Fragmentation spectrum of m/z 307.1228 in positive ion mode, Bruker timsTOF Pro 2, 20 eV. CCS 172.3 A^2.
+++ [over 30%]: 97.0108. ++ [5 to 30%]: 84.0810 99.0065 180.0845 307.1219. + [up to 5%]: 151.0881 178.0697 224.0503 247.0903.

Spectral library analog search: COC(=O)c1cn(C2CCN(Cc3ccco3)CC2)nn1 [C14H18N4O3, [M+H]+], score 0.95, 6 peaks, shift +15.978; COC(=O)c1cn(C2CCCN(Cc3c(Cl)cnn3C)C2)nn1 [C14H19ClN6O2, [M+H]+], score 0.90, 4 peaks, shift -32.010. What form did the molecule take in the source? [M+H]+. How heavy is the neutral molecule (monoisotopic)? 306.1150. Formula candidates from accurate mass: C10H21ClF2N2O4 (-0.9 ppm), C14H18N4O2S (+1.6 ppm), C9H13F3N8O (-3.0 ppm), C13H22O6S (+5.9 ppm), C10H18N4O7 (-6.6 ppm); 42 CHNOPSFCl formulas within 10 ppm. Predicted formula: C14H18N4O2S. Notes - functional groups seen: ester; methoxy; tertiary amine; piperidine; thiophene. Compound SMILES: COC(=O)c1cn(C2CCN(Cc3cccs3)CC2)nn1. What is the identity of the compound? methyl 1-{1-[(thiophen-2-yl)methyl]piperidin-4-yl}-1H-1,2,3-triazole-4-carboxylate.
